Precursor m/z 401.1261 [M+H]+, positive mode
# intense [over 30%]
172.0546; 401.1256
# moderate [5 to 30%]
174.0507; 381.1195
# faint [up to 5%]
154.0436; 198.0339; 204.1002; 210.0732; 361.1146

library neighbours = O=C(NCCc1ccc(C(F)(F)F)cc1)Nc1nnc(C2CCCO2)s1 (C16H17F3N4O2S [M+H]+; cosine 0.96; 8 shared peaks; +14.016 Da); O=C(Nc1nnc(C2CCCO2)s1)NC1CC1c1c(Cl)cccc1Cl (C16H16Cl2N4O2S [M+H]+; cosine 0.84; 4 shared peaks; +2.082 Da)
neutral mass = 400.1181
candidate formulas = C17H19F3N4O2S (+1.9 ppm), C17H22FN2O6P (-2.8 ppm), C14H20N6O6S (+5.8 ppm), C27H16N2O2 (-5.9 ppm), C16H27ClFO6P (-7.4 ppm); 177 CHNOPSFCl formulas within 10 ppm
formula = C17H19F3N4O2S
rdbe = 9
smiles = CC(CNC(=O)Nc1nnc(C2CCCO2)s1)c1ccc(C(F)(F)F)cc1
instrument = Bruker timsTOF Pro 2
collision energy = 20 eV
ccs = 182.0
